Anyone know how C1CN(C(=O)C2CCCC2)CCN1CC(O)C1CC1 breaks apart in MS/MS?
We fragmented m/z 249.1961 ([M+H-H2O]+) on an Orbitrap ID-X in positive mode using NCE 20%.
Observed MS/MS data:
mz Abundance
69.0696 56
153.1382 266
166.1225 25
206.1526 23
249.1960 1000
